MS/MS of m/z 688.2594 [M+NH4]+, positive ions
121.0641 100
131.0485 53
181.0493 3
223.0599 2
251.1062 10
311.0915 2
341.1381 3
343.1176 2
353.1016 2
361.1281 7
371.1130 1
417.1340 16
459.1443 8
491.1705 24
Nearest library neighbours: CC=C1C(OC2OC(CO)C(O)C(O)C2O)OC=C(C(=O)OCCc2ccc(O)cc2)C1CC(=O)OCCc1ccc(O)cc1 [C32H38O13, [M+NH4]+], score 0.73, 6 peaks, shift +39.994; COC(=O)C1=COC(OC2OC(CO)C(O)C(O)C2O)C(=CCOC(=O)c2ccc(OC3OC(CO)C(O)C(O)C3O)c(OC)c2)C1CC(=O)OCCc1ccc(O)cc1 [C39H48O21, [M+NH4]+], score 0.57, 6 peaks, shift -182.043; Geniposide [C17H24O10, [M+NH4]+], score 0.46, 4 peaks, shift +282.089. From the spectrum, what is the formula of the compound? C34H38O14. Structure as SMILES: C1(=CCOC(=O)C=Cc2ccccc2)C(OC2OC(CO)C(O)C(O)C2O)OC=C(C(=O)OC)C1CC(=O)OCCc1ccc(O)cc1. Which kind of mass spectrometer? Orbitrap ID-X. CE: NCE 15.
